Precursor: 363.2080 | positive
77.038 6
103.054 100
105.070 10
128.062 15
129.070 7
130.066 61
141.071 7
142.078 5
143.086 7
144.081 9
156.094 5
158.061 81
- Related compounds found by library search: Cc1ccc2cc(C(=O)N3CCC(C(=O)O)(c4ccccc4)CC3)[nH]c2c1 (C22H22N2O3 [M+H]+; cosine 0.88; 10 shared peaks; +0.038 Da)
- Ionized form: [M+H]+
- Neutral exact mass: 362.1994
- Possible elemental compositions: C20H27FN2O3 (+0.4 ppm), C23H26N2O2 (+3.6 ppm), C10H28F2N8O2S (-4.6 ppm); 40 CHNOPSFCl formulas within 10 ppm
- What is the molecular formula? C23H26N2O2
- Which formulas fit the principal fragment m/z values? 158.061 C10H8NO+; 130.066 C9H8N+; 103.054 C8H7+
- Moieties: amide; alcohol; benzene ring; indole; piperidine
- Can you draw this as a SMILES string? Cc1cccc(CC2(O)CCN(C(=O)c3cc4ccc(C)cc4[nH]3)CC2)c1
- MS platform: Bruker timsTOF Pro 2
- Energy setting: 60 eV
- CCS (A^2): 198.0
